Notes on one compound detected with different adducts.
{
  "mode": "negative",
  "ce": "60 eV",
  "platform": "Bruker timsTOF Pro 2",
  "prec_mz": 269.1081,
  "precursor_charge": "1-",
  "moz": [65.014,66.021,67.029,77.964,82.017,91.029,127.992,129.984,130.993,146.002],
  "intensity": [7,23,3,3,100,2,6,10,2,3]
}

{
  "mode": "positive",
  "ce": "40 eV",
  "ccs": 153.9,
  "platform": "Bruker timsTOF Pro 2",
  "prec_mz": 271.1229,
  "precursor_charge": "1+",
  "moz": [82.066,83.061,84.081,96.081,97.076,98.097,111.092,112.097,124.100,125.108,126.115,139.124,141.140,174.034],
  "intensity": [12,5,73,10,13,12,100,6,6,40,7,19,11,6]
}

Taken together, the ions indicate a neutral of 270.1154 from 269.1081 as [M-H]-; 270.1156 from 271.1229 as [M+H]+.
1. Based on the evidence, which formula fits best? C11H18N4O2S
2. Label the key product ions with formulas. from the [M+H]+ precursor, 139.124 C8H15N2+, 125.108 C7H13N2+, 111.092 C6H11N2+, 97.076 C5H9N2+, 84.081 C5H10N+
3. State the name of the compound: 4-cyclopropyl-1-(1H-imidazole-2-sulfonyl)-2-methylpiperazine
4. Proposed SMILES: CC1CN(C2CC2)CCN1S(=O)(=O)c1ncc[nH]1
